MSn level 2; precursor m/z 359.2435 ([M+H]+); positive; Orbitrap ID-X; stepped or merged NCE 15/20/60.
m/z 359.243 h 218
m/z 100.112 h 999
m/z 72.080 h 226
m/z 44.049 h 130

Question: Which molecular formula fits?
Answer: C20H30N4O2
Question: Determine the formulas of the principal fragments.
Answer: 100.112 C6H14N+, 72.080 C4H10N+, 44.049 C2H6N+
Question: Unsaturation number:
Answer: 8
Question: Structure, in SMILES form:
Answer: CCCCc1nc2cc(C=CC(=O)NO)ccc2n1CCN(CC)CC
Question: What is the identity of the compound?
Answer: Pracinostat
